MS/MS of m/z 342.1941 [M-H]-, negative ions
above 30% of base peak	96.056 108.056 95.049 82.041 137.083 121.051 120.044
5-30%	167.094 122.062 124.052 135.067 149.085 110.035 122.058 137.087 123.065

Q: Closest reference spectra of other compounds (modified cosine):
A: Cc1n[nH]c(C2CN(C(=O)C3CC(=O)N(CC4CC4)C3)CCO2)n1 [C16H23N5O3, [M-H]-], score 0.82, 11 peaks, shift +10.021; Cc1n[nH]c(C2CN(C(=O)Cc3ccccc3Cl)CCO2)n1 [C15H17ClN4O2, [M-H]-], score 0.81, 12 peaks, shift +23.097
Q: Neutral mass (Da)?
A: 343.2008
Q: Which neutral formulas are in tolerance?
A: C18H25N5O2 (+1.6 ppm), C11H30FN7S2 (+7.5 ppm), C12H30ClN5O4 (+8.0 ppm); 29 CHNOPSFCl formulas within 10 ppm
Q: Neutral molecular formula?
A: C18H25N5O2
Q: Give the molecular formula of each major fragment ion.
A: 167.094 C7H11N4O-; 122.062 C7H8NO-; 108.056 C5H6N3-; 96.056 C4H6N3-; 82.041 C3H4N3-
Q: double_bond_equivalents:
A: 9
Q: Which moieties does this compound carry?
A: amide; tertiary amine; benzene ring; morpholine
Q: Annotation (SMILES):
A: c1cccc(CCNC(=O)C(C)N2CCOC(c3nc(C)n[nH]3)C2)c1
Q: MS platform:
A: Bruker timsTOF Pro 2
Q: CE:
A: 60 eV
Q: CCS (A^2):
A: 182.3
